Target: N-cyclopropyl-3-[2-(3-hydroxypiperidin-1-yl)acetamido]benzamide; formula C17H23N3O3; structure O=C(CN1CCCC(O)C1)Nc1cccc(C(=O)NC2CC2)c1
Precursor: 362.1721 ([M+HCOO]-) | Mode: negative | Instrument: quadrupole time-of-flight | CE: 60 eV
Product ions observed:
Ion m/z,Relative intensity,Annotation
92.0497,76,C6H6N-
148.0744,7,
148.0780,6,C9H10NO-
160.0638,8,C9H8N2O-
175.0875,100,C10H11N2O-
216.0889,6,
246.1263,5,C13H16N3O2-
Ion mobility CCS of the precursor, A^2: 188.5
